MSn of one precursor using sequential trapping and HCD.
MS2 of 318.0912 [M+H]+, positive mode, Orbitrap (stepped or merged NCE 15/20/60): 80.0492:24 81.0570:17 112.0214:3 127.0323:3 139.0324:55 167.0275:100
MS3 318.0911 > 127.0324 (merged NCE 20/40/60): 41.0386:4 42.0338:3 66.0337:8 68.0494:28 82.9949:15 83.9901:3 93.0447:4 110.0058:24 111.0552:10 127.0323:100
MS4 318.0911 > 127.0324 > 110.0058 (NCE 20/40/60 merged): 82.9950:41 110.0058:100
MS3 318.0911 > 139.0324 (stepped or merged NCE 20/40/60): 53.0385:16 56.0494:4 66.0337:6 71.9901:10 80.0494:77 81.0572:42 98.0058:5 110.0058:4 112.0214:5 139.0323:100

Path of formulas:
C15H16N3O3S+ -(C10H9NO3)-> C5H7N2S+ -(H3N)-> C5H4NS+
C15H16N3O3S+ -(C9H9NO3)-> C6H7N2S+
Formula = C15H15N3O3S
Smiles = COC(=O)c1ccccc1NC(=O)CSc1nccc(C)n1
